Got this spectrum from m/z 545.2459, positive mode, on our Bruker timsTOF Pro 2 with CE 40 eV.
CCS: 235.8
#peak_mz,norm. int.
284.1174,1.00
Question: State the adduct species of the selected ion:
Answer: [2M+Na]+
Question: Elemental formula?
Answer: C14H16FN3O
Question: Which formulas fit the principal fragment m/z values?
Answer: 284.1174 C14H16FN3NaO+
